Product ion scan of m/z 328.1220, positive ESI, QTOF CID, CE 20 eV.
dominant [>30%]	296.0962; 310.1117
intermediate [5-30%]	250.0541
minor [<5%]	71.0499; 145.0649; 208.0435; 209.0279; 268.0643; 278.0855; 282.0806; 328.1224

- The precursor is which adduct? [M+H]+
- Identify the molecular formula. C15H21NO5S
- Resolved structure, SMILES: COCCC(CO)NC(=O)C1Cc2cc(C)ccc2S1(=O)=O
